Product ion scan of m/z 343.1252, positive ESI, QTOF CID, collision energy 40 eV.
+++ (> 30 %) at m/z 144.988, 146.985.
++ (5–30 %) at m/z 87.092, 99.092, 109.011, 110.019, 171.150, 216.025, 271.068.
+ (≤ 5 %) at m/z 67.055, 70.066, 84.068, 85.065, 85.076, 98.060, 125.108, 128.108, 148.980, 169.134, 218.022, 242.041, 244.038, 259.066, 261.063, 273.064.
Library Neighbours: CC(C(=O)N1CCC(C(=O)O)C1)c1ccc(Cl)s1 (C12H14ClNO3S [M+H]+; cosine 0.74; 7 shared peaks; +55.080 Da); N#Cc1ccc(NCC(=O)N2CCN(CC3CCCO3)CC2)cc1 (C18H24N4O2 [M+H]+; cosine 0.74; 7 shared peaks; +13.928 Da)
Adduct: [M+H]+
Neutral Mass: 342.1169
Formula: C16H23ClN2O2S
Fragments: 271.068 C12H16ClN2OS+; 216.025 C9H11ClNOS+; 171.150 C9H19N2O+; 144.988 C6H6ClS+; 110.019 C6H6S+; 109.011 C6H5S+; 99.092 C5H11N2+; 87.092 C4H11N2+
Smiles: C(=O)(C(C)c1ccc(Cl)s1)N1CCN(C2CCOCC2)CC1
